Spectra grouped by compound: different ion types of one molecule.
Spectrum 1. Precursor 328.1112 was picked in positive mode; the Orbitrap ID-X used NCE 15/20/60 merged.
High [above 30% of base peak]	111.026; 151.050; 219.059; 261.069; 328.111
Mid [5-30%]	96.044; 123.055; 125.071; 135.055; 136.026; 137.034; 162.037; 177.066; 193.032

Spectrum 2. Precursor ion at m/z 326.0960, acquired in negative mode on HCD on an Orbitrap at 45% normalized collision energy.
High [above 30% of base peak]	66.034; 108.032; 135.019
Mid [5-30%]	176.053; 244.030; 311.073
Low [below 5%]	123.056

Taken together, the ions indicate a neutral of 327.1039 from 328.1112 as [M+H]+, 327.1033 from 326.0960 as [M-H]-.
Assigned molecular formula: C17H17N3O2S
Fragmentation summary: from the [M-H]- precursor, 244.030 C12H8N2O2S-; 176.053 C10H10NS-; 135.019 C6H3N2O2-; 108.032 C5H4N2O-; 66.034 C4H4N-
In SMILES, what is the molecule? COc1ccc(NC(=O)CC(c2ccsc2)n2cccc2)cn1
